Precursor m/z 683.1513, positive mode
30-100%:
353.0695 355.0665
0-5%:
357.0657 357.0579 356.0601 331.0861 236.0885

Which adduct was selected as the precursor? [2M+Na]+. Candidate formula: C14H19ClN2O3S. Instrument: Bruker timsTOF Pro 2. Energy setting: 20/40/60 eV combined. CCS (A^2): 243.8.
